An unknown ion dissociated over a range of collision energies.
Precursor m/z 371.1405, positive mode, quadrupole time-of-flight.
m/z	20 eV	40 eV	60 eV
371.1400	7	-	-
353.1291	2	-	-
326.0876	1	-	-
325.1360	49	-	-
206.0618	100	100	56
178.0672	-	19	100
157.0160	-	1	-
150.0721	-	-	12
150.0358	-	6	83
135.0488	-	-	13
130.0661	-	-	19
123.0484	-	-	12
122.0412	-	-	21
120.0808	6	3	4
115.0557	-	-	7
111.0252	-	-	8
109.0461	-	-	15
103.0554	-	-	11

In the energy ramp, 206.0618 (C11H9FNO2+) starts as the base peak and 178.0672 (C10H9FNO+) ends as it.
Precursor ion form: [M+H]+
Which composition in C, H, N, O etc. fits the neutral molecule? C20H19FN2O4
Report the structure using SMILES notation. O=C(NC(Cc1ccccc1)C(=O)O)c1cc(N2CCCC2=O)ccc1F
